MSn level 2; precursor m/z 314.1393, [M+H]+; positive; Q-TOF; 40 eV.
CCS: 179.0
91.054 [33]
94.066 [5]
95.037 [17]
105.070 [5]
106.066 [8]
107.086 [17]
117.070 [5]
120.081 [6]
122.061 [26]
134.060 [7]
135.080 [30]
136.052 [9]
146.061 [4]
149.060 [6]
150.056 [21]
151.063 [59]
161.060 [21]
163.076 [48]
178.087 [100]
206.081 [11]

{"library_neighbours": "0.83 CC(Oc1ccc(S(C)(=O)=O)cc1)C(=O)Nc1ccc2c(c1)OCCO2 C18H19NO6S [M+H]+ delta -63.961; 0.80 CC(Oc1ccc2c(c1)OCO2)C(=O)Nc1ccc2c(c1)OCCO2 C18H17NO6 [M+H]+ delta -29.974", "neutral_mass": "313.1314", "formula": "C18H19NO4", "smiles": "c1(NC(=O)C(C)Oc2ccc(C)cc2)ccc2c(c1)OCCO2", "name": "N-(2,3-dihydro-1,4-benzodioxin-6-yl)-2-(4-methylphenoxy)propanamide"}
